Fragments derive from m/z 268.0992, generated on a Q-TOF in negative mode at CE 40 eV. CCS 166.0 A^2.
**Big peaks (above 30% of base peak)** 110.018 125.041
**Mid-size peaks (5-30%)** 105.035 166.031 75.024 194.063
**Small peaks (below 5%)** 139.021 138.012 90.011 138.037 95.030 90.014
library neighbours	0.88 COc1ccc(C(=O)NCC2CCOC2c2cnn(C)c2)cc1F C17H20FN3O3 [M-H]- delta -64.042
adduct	[M-H]-
candidate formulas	C13H16FNO4 (+0.5 ppm), C10H21Cl2N3O (+1.1 ppm), C9H21ClN3O2P (+1.8 ppm), C11H13F2N5O (-8.7 ppm); 21 CHNOPSFCl formulas within 10 ppm
formula	C13H16FNO4
smiles	COc1ccc(C(=O)NC(C(=O)O)C(C)C)cc1F
